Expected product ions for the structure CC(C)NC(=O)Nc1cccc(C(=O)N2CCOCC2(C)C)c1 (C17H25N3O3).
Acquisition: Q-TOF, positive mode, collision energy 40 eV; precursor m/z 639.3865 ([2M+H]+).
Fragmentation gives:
+++ (over 30%)	205.097 [C11H13N2O2+],248.140 [C13H18N3O2+],320.197 [C17H26N3O3+]
++ (5 to 30%)	189.066 [C10H9N2O2+]
+ (up to 5%)	157.038 [C9H5N2O+],249.125 [C13H17N2O3+]
CCS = 252.9
